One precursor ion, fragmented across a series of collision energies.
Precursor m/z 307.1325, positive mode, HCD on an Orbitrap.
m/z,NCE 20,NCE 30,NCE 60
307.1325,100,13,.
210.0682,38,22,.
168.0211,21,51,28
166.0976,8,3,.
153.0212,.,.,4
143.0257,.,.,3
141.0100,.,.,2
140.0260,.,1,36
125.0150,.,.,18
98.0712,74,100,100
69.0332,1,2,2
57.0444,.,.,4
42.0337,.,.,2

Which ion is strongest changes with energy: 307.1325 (C15H20ClN4O+) at the low end, 98.0712 (C4H8N3+) at the high end.
adduct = [M+H]+
fragments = 210.0682 C11H13ClNO+; 168.0211 C8H7ClNO+; 140.0260 C7H7ClN+; 125.0150 C7H6Cl+; 98.0712 C4H8N3+
formula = C15H19ClN4O
smiles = Cc1nc(C)n(C(C)CC(=O)Nc2cc(Cl)ccc2C)n1
